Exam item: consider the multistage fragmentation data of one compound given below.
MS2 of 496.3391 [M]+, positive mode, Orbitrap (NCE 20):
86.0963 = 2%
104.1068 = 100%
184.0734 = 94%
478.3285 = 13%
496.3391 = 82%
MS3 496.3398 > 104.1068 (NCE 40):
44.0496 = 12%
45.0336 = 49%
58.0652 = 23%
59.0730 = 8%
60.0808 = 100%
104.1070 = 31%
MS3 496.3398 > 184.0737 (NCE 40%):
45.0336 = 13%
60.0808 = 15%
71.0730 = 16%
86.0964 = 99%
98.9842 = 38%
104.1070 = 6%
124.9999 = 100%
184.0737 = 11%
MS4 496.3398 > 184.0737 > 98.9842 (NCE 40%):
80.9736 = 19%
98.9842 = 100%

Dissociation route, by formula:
C24H51NO7P+ -(C19H37O6P)-> C5H14NO+
C24H51NO7P+ -(C19H36O3)-> C5H15NO4P+ -(C5H11N)-> H4O4P+
Formula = C24H51NO7P+
Smiles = CCCCCCCCCCCCCCCC(=O)OCC(O)COP(=O)(O)OCC[N+](C)(C)C
